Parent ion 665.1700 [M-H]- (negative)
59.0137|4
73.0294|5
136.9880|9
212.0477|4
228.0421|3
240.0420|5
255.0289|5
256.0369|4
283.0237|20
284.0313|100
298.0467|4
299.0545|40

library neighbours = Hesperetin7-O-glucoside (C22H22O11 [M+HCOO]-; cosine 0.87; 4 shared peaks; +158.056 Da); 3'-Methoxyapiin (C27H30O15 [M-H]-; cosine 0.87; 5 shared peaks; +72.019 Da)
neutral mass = 666.1796
formula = C30H34O17
precursor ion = C30H33O17-
fragments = 299.0545 C16H11O6-, 284.0313 C15H8O6-, 283.0237 C15H7O6-
diagnostic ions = 59.0137 = acetate or sugar cross-ring ion
class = Phenylpropanoids and polyketides > Flavonoids > Flavonoid glycosides
np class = Shikimates and Phenylpropanoids / Flavonoids
name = 7-[2-O-(6-O-Acetyl-beta-D-allopyranosyl)-beta-D-glucopyranosyloxy]-5,8-dihydroxy-4'-methoxyflavone
smiles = COc1ccc(-c2cc(=O)c3c(O)cc(OC4OC(CO)C(O)C(O)C4OC4OC(COC(C)=O)C(O)C(O)C4O)c(O)c3o2)cc1
main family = Lamiaceae
instrument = Orbitrap ID-X
collision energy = NCE 60%
